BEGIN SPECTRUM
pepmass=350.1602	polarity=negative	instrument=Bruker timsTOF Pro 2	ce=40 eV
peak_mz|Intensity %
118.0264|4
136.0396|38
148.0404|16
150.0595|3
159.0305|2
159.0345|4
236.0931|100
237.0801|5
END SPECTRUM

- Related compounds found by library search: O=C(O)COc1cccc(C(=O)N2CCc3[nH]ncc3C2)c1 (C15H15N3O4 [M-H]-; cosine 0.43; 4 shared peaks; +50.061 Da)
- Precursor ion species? [M+HCOO]-
- Which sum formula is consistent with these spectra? C17H23NO4
- Fragment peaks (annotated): 236.0931 C12H14NO4-; 159.0345 C9H5NO2-; 148.0404 C8H6NO2-; 136.0396 C7H6NO2-
- Assigned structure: CC(C)=CCOc1cccc(C(=O)NCC2(O)CCOC2)c1
